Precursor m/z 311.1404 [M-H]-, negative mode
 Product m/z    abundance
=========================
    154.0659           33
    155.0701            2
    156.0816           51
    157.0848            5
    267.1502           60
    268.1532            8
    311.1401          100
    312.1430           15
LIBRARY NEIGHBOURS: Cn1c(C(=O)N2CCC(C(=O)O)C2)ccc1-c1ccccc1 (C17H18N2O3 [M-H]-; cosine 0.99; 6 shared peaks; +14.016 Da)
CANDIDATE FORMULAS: C18H20N2O3 (+0.9 ppm), C16H25O4P (-4.4 ppm), C13H20F4N2O2 (+5.1 ppm), C10H25ClN6OS (-7.1 ppm), C13H26F2N2S2 (-9.2 ppm); 37 CHNOPSFCl formulas within 10 ppm
FORMULA: C18H20N2O3
FRAGMENTS: 267.1502 C17H19N2O-, 156.0816 C11H10N-, 154.0659 C11H8N-
NAME: 3-methyl-1-(1-methyl-5-phenyl-1H-pyrrole-2-carbonyl)pyrrolidine-3-carboxylic acid
SMILES: Cn1c(C(=O)N2CCC(C)(C(=O)O)C2)ccc1-c1ccccc1
INSTRUMENT: Bruker timsTOF Pro 2
COLLISION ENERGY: stepped 20/40/60 eV
CCS: 178.9
